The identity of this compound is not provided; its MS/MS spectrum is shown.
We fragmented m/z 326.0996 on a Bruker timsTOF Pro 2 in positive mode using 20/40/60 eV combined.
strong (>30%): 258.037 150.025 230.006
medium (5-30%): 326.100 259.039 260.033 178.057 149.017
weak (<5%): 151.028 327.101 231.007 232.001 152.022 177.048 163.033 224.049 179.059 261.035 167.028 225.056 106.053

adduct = [M+H]+
neutral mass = 325.0919
precursor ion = C14H20N3O2S2+
fragments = 260.033 C12H10N3S2+, 258.037 C9H12N3O2S2+, 230.006 C7H8N3O2S2+
formula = C14H19N3O2S2
rdbe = 7
groups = sulfonamide, thioether, benzene ring, imidazole
smiles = CCn1c(SC2CCCC2)nc2cc(S(N)(=O)=O)ccc21
name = 2-(cyclopentylsulfanyl)-1-ethyl-1H-1,3-benzodiazole-5-sulfonamide
